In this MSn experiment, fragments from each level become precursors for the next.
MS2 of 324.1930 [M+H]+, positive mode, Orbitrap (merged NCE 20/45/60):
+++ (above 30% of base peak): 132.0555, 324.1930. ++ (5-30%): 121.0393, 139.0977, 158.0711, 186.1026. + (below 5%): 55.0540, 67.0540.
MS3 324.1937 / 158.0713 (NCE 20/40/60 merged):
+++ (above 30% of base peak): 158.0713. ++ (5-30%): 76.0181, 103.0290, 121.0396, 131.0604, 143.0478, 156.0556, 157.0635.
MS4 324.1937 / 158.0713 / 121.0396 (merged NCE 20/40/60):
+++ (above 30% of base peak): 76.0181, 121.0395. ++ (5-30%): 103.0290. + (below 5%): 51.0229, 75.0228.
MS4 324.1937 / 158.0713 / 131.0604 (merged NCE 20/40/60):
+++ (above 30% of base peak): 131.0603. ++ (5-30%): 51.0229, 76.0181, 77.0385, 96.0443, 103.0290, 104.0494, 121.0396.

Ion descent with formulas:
C17H22N7+, minus C8H14N4 gives C9H8N3+, minus CHN gives C8H7N2+
Formula: C17H21N7
Smiles: c1(N(C)C)cc(NC2CCN(c3cc(C#N)ccn3)CC2)ncn1
